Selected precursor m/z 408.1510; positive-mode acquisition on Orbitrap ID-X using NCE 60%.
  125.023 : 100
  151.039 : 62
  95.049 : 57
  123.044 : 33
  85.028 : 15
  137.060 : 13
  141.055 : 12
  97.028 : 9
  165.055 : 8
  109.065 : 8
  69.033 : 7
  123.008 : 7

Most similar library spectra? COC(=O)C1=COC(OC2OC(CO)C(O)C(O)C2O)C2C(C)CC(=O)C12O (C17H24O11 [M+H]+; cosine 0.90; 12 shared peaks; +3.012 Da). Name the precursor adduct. [M+NH4]+. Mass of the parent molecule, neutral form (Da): 390.1162. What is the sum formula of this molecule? C16H22O11. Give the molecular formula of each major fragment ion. 151.039 C8H7O3+; 141.055 C7H9O3+; 137.060 C8H9O2+; 125.023 C6H5O3+; 123.044 C7H7O2+; 97.028 C5H5O2+; 95.049 C6H7O+; 85.028 C4H5O2+. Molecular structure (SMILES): CC1OC(=O)CC2C(C(=O)O)=COC(OC3OC(CO)C(O)C(O)C3O)C12.
